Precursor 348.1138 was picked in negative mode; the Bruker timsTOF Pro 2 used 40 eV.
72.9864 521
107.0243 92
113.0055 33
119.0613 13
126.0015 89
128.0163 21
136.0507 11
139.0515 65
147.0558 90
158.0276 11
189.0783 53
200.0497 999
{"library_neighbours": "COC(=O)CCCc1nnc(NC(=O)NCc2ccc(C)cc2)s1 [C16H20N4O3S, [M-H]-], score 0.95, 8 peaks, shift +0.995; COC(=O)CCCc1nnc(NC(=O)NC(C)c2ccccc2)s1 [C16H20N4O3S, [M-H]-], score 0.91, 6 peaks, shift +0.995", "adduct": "[M-H]-", "formula": "C15H19N5O3S", "fragments": "200.0497 C7H10N3O2S-, 147.0558 C8H7N2O-", "smiles": "COC(=O)CCCc1nnc(NC(=O)NCc2ncccc2C)s1"}
